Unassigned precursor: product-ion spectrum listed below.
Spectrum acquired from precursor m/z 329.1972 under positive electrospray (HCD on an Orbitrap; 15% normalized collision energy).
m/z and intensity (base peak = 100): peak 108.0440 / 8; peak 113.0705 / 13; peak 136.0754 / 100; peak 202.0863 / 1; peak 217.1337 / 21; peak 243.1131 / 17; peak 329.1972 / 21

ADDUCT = [M+H]+
FORMULA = C18H24N4O2
RDBE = 9
SMILES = Cn1cccc1C(=O)N1CCN(Cc2ccc(OCC)nc2)CC1
NAME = 1-[(6-ETHOXYPYRIDIN-3-YL)METHYL]-4-(1-METHYL-1H-PYRROLE-2-CARBONYL)PIPERAZINE
